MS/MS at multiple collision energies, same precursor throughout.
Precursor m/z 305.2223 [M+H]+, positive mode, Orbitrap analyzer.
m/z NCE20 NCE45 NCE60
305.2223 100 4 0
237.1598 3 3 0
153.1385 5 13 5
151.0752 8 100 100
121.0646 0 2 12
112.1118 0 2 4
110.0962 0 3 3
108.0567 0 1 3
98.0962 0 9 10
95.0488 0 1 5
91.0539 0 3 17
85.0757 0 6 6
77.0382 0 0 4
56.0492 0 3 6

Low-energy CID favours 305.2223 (C18H29N2O2+), whereas high-energy CID favours 151.0752 (C9H11O2+).
Q: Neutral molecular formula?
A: C18H28N2O2
Q: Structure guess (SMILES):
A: COc1cc(CN2CCN(C3CCCC3)CC2)cc(OC)c1
